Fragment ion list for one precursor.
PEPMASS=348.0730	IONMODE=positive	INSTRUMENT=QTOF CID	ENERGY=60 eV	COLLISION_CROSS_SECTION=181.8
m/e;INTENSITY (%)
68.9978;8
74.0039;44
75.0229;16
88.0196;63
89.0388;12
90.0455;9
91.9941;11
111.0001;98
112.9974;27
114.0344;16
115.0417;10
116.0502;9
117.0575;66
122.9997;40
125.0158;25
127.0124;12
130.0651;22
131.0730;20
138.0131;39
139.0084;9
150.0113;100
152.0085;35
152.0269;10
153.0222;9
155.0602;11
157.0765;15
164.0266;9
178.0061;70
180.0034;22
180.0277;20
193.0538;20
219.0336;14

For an [M+H]+ ion, the uncharged species has mass 348.0730 - 1.0073 = 347.0657 Da.
Formula: C14H13ClF3N3O2, +2.5 ppm, RDBE 8 (one of 98 candidates at 10 ppm).
The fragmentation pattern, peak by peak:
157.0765 C10H9N2+, loss of C4H5ClF3NO2
155.0602 C10H7N2+, loss of C4H7ClF3NO2
88.0196 C3H3FNO+, loss of C11H11ClF2N2O
75.0229 C6H3+, loss of C8H11ClF3N3O2
68.9978 C3HO2+, loss of C11H13ClF3N3
Each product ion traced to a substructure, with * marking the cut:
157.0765 *c1ccc(-n2cc(*)c(C)n2)cc1
155.0602 *c1ccc(-n2cc(*)c(C)n2)cc1
75.0229 *c1ccc(*)cc1
Compound: O=C(NC(CO)C(F)(F)F)c1cn(-c2ccc(Cl)cc2)nc1C; Formula: C14H13ClF3N3O2
